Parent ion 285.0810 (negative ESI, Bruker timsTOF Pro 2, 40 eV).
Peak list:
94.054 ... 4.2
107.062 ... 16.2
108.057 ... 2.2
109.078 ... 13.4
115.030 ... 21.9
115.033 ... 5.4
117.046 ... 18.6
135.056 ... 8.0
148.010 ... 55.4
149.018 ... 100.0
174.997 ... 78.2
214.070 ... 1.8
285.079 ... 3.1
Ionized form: [M-H]-
Formula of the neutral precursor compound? C14H14N4OS
Structure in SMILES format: Cc1n[nH]c(C)c1CC(=O)Nc1ccc2sncc2c1
